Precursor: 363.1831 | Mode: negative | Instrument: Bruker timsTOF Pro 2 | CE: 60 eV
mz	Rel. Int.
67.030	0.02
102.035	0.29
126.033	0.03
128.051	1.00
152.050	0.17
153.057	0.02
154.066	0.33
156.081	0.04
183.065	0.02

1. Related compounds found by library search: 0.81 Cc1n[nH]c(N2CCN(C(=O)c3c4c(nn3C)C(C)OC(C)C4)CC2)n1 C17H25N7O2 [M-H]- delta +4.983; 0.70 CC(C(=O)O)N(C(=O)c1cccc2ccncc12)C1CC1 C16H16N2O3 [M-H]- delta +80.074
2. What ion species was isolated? [M-H]-
3. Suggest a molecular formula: C21H24N4O2
4. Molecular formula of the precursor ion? C21H23N4O2-
5. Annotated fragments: 156.081 C11H10N-; 154.066 C11H8N-; 152.050 C11H6N-; 128.051 C9H6N-; 102.035 C7H4N-
6. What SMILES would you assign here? N#Cc1cccc(C2(C(=O)NC3CC(Cn4ccnc4)CC3O)CCC2)c1
7. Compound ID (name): rac-1-(3-cyanophenyl)-N-[(1R,2R)-2-hydroxy-4-[(1H-imidazol-1-yl)methyl]cyclopentyl]cyclobutane-1-carboxamide
